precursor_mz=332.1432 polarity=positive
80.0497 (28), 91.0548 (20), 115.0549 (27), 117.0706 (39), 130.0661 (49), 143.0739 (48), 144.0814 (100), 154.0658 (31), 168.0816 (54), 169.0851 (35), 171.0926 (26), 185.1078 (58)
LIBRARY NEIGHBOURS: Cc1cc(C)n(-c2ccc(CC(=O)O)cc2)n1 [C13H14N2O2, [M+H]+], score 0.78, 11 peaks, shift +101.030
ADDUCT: [M+H]+
NEUTRAL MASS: 331.1354
FORMULA: C17H21N3O2S
FRAGMENTS: 185.1078 C12H13N2+, 168.0816 C12H10N+, 154.0658 C11H8N+
SMILES: Cc1cc(C)n(-c2ccc(CS(=O)CC(=O)NC3CC3)cc2)n1
INSTRUMENT: Bruker timsTOF Pro 2
COLLISION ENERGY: 60 eV
CCS: 170.2
